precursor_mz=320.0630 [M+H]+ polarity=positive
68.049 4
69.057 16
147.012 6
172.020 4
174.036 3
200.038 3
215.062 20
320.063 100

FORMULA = C12H15ClFN3O2S
PRECURSOR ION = C12H16ClFN3O2S+
SMILES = O=S(=O)(C1CC1)N1CCN(c2ncc(Cl)cc2F)CC1
INSTRUMENT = Orbitrap ID-X
COLLISION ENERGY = NCE 20%
